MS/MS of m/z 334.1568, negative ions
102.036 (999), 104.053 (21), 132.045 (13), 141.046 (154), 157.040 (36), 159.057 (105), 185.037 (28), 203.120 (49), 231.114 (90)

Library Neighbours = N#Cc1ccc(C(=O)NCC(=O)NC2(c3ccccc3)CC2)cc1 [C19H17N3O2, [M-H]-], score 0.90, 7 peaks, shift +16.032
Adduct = [M-H]-
Formula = C20H21N3O2
Rdbe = 12
Smiles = CC(CCc1ccccc1)NC(=O)CNC(=O)c1ccc(C#N)cc1
Instrument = Bruker timsTOF Pro 2
Collision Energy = 40 eV
Ccs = 184.8
